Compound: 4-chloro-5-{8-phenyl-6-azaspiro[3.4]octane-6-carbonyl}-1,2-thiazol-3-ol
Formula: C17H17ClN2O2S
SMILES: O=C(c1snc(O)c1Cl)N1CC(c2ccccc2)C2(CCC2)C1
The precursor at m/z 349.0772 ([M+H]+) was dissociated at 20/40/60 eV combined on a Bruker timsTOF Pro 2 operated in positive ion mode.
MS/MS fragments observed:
349.077,999; 161.942,921; 129.071,130; 91.055,120; 90.941,67; 128.063,61; 190.968,55; 118.936,55; 171.118,38; 143.086,27; 117.071,27; 178.968,26; 115.055,25.
CCS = 178.7
